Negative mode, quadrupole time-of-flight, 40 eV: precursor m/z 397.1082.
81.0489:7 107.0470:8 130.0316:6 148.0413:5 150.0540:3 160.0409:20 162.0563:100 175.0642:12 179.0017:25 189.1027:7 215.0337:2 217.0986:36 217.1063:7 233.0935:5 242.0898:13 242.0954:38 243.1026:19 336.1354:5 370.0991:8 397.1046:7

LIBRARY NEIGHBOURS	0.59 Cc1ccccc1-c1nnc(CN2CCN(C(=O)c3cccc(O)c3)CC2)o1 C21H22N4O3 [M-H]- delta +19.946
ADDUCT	[M-H]-
FORMULA	C20H19ClN4O3
FRAGMENTS	217.0986 C12H13N2O2-, 179.0017 C8H4ClN2O-, 162.0563 C9H8NO2-
SMILES	O=C(c1cccc(O)c1)N1CCN(Cc2nnc(-c3ccccc3Cl)o2)CC1
